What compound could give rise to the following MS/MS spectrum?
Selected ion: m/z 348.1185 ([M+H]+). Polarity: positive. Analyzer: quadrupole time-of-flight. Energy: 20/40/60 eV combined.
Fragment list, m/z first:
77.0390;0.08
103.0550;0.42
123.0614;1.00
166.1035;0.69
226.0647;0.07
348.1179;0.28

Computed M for [M+H]+: 348.1185 - 1.0073 = 347.1112
10 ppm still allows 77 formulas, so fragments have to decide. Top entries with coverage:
C25H14FN +0.6 ppm, 100%
C17H15F6N +1.0 ppm, 100%
C15H12F3N7 +1.7 ppm, 100%
C17H18FN3O2S +2.4 ppm, 100%
Both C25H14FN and C17H18FN3O2S rationalize the MS/MS pattern to the same extent, and the correct formula is C17H18FN3O2S (+2.4 ppm, RDBE 10).
Peak-by-peak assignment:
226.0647 C9H12N3O2S+, loss of C8H7F
166.1035 C10H13FN+, loss of C7H6N2O2S
123.0614 C8H8F+, loss of C9H11N3O2S
77.0390 C6H5+, loss of C11H14FN3O2S; phenyl
Answer: 3-({[2-(4-fluorophenyl)ethyl](methyl)amino}methyl)-2H-1lambda6,2,4-benzothiadiazine-1,1-dione; C17H18FN3O2S; CN(CCc1ccc(F)cc1)CC1=Nc2ccccc2S(=O)(=O)N1
